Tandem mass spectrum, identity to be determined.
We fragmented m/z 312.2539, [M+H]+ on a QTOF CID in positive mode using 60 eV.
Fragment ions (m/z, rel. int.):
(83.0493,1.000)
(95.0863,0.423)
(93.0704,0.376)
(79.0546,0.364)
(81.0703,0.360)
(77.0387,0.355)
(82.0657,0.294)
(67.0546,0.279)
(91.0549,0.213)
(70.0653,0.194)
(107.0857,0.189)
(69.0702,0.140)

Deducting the [M+H]+ adduct from the precursor gives 312.2539 - 1.0073 = 311.2466 Da.
Formula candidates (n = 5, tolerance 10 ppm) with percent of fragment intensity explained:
C18H33NO3 +1.9 ppm, 86%
C16H30FN5 -6.1 ppm, 76%
C11H30FN7O2 +6.8 ppm, 5%
C16H32F3NO +9.7 ppm, 5%
C13H31F2N5O -9.8 ppm, 5%
Preferred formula C18H33NO3 -- +1.9 ppm, RDBE 3, strongest fragment support.
Top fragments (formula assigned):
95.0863 C7H11+, loss of C11H23NO3
93.0704 C7H9+, loss of C11H25NO3
83.0493 C5H7O+, loss of C13H27NO2
81.0703 C6H9+, loss of C12H25NO3
79.0546 C6H7+, loss of C12H27NO3
Annotation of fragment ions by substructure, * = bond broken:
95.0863 *CC1CCC(*)CC1
93.0704 *CC1CCC(*)CC1
83.0493 *CC1(*)CCOC1
81.0703 *C1CCC(*)CC1
Structure: CCC(C)(C)C1CCC(CC(=O)NCC2(O)CCOC2)CC1 (C18H33NO3).
